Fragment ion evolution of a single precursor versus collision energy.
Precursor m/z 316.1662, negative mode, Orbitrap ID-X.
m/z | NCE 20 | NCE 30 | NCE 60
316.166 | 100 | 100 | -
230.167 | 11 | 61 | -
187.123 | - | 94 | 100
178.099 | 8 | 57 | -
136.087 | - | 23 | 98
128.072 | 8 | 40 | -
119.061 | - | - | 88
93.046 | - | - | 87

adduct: [M-H]-
fragments: 230.167 C14H20N3-, 178.099 C9H12N3O-, 136.087 C7H10N3-, 119.061 C7H7N2-, 93.046 C5H5N2-
formula: C17H23N3O3
smiles: CC(=O)N1CCN(c2cccc(C(=O)O)n2)CC12CCCCC2
